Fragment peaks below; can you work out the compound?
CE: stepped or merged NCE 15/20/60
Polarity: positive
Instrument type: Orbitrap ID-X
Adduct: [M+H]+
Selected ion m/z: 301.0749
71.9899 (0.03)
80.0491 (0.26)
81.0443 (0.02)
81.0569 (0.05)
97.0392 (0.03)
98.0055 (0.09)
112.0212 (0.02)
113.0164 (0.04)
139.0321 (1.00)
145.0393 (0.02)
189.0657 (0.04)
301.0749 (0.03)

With [M+H]+ as the ion type, we get M = 301.0749 - 1.0073 = 300.0676.
Elemental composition C14H12N4O2S (-1.6 ppm, RDBE 11), picked from 25 formulas within 5 ppm.
Can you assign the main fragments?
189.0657 C10H9N2O2+, loss of C4H4N2S
139.0321 C6H7N2S+, loss of C8H6N2O2
113.0164 C4H5N2S+, loss of C10H8N2O2
Here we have 2-(2-pyrimidinylsulfanyl)ethyl 3-cyanophenylcarbamate, C14H12N4O2S, whose SMILES is O=C(Nc1cccc(C#N)c1)OCCSc1ncccn1.
